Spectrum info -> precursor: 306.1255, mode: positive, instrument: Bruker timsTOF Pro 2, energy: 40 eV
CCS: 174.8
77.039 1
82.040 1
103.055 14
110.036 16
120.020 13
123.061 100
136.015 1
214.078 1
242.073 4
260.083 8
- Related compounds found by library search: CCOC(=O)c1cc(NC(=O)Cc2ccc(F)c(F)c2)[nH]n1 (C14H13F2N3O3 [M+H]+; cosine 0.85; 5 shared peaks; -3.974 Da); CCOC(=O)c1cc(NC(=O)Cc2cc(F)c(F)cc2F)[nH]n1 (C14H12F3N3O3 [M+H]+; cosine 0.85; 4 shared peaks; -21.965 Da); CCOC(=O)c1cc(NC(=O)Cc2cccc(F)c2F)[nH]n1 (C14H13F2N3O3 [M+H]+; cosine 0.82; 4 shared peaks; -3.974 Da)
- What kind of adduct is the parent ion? [M+H]+
- Composition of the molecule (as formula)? C15H16FN3O3
- Assigned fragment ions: 260.083 C13H11FN3O2+, 242.073 C13H9FN3O+, 123.061 C8H8F+
- Elucidated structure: CCOC(=O)c1cc(NC(=O)C(C)c2cccc(F)c2)[nH]n1
